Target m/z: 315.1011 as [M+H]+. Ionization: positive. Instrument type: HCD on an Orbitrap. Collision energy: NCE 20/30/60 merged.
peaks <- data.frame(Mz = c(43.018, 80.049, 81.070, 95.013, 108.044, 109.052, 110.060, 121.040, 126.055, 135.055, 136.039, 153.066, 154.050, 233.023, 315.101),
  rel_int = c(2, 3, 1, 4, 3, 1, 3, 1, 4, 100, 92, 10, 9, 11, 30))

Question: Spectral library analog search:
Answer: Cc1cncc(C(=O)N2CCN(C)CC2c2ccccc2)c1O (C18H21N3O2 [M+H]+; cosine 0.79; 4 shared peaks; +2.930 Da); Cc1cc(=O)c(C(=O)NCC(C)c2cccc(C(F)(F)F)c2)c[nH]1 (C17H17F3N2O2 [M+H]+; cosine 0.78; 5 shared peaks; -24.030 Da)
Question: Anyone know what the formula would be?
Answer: C13H18N2O5S
Question: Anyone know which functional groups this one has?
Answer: amide, sulfonamide, pyridine
Question: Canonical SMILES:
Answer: C(=O)(NS(=O)(=O)CC1CCCCO1)c1ccc(=O)n(C)c1
